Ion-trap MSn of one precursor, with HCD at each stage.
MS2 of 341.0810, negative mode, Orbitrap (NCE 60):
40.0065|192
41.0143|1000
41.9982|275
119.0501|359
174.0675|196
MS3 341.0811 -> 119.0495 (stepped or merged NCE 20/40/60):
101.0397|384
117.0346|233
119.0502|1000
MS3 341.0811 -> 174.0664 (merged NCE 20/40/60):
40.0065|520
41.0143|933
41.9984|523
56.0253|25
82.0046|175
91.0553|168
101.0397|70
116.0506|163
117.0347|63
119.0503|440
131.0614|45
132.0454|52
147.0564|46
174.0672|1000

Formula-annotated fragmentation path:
C17H14ClN4O2- -(C9H7ClN4O)-> C8H7O-
C17H14ClN4O2- -(C8H6ClNO)-> C9H8N3O-
ADDUCT	[M-H]-
FORMULA	C17H15ClN4O2
SMILES	O=C(NCc1ccc(Cl)cc1)Nc1nnc(Cc2ccccc2)o1
